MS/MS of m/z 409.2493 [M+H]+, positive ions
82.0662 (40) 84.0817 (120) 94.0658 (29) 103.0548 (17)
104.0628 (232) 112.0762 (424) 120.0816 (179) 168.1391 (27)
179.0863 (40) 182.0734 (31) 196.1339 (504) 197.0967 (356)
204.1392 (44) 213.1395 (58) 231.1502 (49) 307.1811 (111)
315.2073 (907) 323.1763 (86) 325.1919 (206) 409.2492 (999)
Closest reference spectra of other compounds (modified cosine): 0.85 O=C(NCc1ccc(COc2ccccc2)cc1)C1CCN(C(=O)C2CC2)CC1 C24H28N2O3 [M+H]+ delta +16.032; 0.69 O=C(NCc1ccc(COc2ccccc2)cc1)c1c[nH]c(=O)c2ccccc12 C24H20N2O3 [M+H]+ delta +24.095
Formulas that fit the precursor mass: C25H32N2O3 (+1.8 ppm), C17H33F5N2O3 (+2.2 ppm), C23H29FN6 (-4.3 ppm), C20H30F2N6O (-7.1 ppm), C22H42Cl2S (+8.8 ppm); 56 CHNOPSFCl formulas within 10 ppm
Elemental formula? C25H32N2O3
What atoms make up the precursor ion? C25H33N2O3+
Main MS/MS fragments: 325.1919 C20H25N2O2+, 315.2073 C19H27N2O2+, 197.0967 C14H13O+, 196.1339 C11H18NO2+, 120.0816 C8H10N+, 112.0762 C6H10NO+, 104.0628 C8H8+, 84.0817 C5H10N+
Notes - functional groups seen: amide, benzene ring, piperidine
Assigned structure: CC(C)(C)C(=O)N1CCC(C(=O)NCc2ccc(COc3ccccc3)cc2)CC1
Name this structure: 1-(2,2-dimethylpropanoyl)-N-{[4-(phenoxymethyl)phenyl]methyl}piperidine-4-carboxamide
Which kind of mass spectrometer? Bruker timsTOF Pro 2
Which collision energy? stepped 20/40/60 eV
CCS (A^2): 191.8
